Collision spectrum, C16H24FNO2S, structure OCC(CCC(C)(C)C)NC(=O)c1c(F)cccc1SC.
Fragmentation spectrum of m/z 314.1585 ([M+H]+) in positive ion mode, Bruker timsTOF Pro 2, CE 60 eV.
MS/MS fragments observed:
**+++ [30-100%]** 125.9939	153.9889	169.0127
**++ [5-30%]** 97.0454	109.0454	110.0171	121.0113	141.0175
